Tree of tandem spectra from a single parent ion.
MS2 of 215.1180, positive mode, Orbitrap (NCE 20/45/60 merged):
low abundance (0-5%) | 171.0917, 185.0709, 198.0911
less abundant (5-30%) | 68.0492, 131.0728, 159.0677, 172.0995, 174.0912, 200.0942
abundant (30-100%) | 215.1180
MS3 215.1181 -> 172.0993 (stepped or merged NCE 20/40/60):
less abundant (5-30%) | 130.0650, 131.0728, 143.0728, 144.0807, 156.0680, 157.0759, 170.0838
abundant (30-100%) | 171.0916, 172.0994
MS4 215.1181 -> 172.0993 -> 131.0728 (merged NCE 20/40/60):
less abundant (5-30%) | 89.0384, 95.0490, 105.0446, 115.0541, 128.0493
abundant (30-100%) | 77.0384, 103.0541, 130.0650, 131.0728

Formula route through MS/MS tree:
C13H15N2O+ -(C2H3O)-> C11H12N2+ -(C2H3N)-> C9H9N+
Q: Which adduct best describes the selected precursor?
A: [M+H]+
Q: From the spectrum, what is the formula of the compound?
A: C13H14N2O
Q: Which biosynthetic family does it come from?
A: Alkaloids / Tryptophan alkaloids / Carboline alkaloids
Q: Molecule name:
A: harmaline
Q: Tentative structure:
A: COc1ccc2c3c([nH]c2c1)C(C)=NCC3
Q: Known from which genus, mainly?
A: Peganum
